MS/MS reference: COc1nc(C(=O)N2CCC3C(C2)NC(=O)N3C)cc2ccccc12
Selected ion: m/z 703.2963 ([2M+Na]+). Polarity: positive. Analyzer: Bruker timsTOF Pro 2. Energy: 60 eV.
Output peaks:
S (30-100%):
363.143 [C18H20N4NaO3+]
W (0-5%):
186.055 [C11H8NO2+] 197.130
